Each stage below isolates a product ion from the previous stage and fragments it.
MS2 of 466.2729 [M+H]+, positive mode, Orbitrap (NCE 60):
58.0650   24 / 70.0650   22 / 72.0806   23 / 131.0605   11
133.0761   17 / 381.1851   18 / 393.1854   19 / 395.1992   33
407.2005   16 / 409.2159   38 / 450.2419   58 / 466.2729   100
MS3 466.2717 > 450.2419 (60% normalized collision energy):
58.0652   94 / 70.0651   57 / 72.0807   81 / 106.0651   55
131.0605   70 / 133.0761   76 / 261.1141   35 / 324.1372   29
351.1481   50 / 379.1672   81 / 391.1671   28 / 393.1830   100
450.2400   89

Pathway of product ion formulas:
C28H32N7+ -(CH4)-> C27H28N7+
1. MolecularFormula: C28H31N7
2. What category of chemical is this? Benzimidazoles / Phenylbenzimidazoles
3. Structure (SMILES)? Cc1cc(N(C)C)ccc1-c1nc2ccc(-c3nc4ccc(N5CCN(C)CC5)cc4[nH]3)cc2[nH]1
4. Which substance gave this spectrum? Methylproamine
